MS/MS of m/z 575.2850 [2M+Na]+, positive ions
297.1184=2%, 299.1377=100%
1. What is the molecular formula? C15H20N2O3
2. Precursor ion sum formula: C30H40N4NaO6+
3. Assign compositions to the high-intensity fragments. 299.1377 C15H20N2NaO3+
4. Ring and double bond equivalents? 7
5. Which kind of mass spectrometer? Bruker timsTOF Pro 2
6. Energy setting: 40 eV
7. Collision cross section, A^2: 242.4
